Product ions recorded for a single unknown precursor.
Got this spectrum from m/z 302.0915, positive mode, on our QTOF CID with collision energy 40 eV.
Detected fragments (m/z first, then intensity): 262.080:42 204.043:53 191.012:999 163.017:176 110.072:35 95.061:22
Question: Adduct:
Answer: [M+H]+
Question: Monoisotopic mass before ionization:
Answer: 301.0838
Question: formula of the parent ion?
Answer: C13H12F4N3O+
Question: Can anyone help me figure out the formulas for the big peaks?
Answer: 262.080 C13H10F2N3O+; 204.043 C9H6F4N+; 191.012 C8H3F4O+; 163.017 C7H3F4+; 110.072 C5H8N3+
Question: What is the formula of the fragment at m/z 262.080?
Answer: C13H10F2N3O+
Question: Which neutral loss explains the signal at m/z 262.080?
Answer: F2H2
Question: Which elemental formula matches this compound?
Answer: C13H11F4N3O
Question: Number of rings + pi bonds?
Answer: 8
Question: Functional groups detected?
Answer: amide; benzene ring; pyrazole; trifluoromethyl; aryl fluoride
Question: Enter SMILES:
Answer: CN(C(=O)c1cc(C(F)(F)F)ccc1F)c1cnn(C)c1
